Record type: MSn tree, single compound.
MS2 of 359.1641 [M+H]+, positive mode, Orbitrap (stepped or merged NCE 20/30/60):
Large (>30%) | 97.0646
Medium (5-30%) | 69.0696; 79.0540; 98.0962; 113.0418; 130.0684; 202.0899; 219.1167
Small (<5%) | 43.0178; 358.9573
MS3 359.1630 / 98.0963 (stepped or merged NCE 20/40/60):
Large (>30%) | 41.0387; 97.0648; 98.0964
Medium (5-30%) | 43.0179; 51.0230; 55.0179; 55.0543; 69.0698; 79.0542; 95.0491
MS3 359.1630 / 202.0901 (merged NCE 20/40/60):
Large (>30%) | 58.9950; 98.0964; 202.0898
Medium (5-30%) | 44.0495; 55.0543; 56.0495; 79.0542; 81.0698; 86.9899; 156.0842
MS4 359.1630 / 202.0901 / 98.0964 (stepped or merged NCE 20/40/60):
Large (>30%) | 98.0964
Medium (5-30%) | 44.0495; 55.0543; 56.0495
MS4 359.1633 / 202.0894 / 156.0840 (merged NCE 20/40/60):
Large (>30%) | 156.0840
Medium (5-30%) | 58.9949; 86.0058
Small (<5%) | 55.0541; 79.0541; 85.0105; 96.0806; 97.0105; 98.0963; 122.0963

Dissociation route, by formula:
C16H27N2O5S+, minus C10H15NO5S gives C6H12N+
C16H27N2O5S+, minus C7H11NO3 gives C9H16NO2S+, minus C3H4O2S gives C6H12N+
C16H27N2O5S+, minus C7H11NO3 gives C9H16NO2S+, minus CH2O2 gives C8H14NS+
Question: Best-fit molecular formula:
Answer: C16H26N2O5S
Question: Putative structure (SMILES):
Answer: CC1(C)CC1C(=O)NC(=CCCCCSCC(N)C(=O)O)C(=O)O
Question: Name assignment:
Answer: Cilastatin
